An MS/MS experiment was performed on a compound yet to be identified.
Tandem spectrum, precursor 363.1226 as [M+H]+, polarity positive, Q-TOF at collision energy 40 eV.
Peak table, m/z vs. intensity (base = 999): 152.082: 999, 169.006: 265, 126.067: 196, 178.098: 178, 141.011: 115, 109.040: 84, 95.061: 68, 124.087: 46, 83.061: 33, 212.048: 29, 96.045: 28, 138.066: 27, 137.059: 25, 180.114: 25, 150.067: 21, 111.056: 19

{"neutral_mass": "362.1146", "precursor_ion": "C17H20ClN4O3+", "formula": "C17H19ClN4O3", "groups": "carboxylic acid; methoxy; tertiary amine; aniline nitrogen; benzene ring; piperazine; pyrimidine", "smiles": "COc1ccnc(N2CCN(Cc3ccc(C(=O)O)c(Cl)c3)CC2)n1"}
